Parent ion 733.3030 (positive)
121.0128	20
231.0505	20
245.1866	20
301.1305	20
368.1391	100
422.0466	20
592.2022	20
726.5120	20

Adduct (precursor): [2M+H]+. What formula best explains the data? C20H19FN4O2. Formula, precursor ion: C40H39F2N8O4+. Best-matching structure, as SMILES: C1CN(c2ccccc2OC)C(=O)C1Nc1cnn(-c2ccccc2F)c1. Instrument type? Bruker timsTOF Pro 2. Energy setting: 60 eV. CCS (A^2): 249.4.
